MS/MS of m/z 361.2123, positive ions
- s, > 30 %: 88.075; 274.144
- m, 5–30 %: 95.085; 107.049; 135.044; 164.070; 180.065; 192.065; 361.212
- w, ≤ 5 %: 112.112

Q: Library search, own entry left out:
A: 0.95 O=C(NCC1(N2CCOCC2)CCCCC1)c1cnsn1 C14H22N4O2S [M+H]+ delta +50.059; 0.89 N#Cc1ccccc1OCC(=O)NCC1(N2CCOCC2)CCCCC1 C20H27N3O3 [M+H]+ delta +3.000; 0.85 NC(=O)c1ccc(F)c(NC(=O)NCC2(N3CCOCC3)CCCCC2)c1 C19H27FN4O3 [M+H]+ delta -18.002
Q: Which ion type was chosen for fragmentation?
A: [M+H]+
Q: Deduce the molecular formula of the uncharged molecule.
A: C20H28N2O4
Q: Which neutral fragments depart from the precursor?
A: C4H9NO (morpholine) to 274.144
Q: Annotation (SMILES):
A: C1COCCN1C1(CNC(=O)C2COc3ccccc3O2)CCCCC1
Q: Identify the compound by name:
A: N-{[1-(morpholin-4-yl)cyclohexyl]methyl}-2,3-dihydro-1,4-benzodioxine-2-carboxamide
Q: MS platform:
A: Orbitrap ID-X
Q: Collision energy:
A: NCE 30%
